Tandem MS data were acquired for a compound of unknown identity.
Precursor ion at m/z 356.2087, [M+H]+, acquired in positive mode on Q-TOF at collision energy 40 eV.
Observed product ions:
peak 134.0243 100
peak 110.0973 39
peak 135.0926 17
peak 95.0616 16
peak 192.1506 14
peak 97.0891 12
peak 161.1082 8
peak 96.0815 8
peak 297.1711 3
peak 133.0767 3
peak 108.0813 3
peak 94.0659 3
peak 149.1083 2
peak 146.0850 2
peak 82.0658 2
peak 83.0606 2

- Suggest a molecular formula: C19H25N5O2
- Enter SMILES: Cc1oc(C#N)cc1C(=O)N(C)CC1CCCN(C)C1c1ccnn1C
